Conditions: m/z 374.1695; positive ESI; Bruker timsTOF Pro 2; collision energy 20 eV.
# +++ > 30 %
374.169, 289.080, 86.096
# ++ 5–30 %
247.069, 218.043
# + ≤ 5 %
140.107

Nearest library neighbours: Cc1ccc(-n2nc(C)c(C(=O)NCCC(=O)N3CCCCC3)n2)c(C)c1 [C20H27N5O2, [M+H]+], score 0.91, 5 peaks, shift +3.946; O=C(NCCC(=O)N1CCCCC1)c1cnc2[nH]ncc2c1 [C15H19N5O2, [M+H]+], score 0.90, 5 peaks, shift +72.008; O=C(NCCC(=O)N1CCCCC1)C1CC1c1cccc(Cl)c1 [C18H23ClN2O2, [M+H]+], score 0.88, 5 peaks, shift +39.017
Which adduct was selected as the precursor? [M+H]+
Formulas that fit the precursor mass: C12H20FN9O4 (0.0 ppm), C17H22F3N3O3 (+2.4 ppm), C20H27N3S2 (-6.5 ppm), C14H23N5O7 (+6.6 ppm), C13H18F3N9O (+9.6 ppm); 74 CHNOPSFCl formulas within 10 ppm
Q: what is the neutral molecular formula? C17H22F3N3O3
Elucidated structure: CC(Oc1ncccc1C(=O)NCCC(=O)N1CCCCC1)C(F)(F)F
